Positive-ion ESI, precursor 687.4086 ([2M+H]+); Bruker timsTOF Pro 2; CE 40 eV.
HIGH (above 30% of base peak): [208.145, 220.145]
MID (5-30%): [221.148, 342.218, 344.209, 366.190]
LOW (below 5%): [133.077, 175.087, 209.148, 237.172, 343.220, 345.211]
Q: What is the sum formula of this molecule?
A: C18H25N5O2
Q: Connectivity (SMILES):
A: CCN1C(=O)CCC(CNC(=O)c2[nH]ccc2C)C1c1cnn(C)c1
